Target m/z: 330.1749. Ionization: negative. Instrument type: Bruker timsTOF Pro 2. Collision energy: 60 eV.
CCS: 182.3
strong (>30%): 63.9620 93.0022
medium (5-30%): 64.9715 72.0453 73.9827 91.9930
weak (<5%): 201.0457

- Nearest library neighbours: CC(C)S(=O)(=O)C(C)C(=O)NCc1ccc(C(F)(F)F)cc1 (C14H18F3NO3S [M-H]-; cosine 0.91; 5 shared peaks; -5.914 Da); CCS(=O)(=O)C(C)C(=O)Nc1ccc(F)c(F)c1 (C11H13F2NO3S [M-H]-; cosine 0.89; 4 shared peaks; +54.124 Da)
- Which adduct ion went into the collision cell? [M-H]-
- Possible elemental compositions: C16H29NO4S (+1.3 ppm), C12H28F2N3O3P (-4.4 ppm), C13H27F2NO6 (+4.6 ppm), C20H21N5 (+7.5 ppm), C12H22F5N5 (+8.0 ppm); 23 CHNOPSFCl formulas within 10 ppm
- State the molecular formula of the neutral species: C16H29NO4S
- Anyone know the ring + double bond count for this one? 3
- Canonical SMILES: CC(C(=O)NCC1CCCO1)S(=O)(=O)C1CCC(C)(C)CC1
